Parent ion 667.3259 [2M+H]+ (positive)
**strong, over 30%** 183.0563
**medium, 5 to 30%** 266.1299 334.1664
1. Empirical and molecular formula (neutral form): C19H19N5O
2. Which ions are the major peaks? 334.1664 C19H20N5O+, 266.1299 C16H16N3O+, 183.0563 C11H7N2O+
3. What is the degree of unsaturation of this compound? 13
4. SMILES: N#CCn1cc(C(=O)N2CCCC(n3ccnc3)C2)c2ccccc21
5. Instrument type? Bruker timsTOF Pro 2
6. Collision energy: 60 eV
7. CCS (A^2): 243.8
